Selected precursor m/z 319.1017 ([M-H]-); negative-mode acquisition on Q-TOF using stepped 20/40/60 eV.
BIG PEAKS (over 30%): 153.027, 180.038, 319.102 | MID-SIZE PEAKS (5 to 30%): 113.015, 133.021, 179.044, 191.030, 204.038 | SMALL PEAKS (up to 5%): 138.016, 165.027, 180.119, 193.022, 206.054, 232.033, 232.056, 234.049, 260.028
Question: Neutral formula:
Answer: C15H14F2N4O2
Question: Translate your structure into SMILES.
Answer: CC(C)N1C(=O)CC(Nc2ncnc3cc(F)c(F)cc23)C1=O
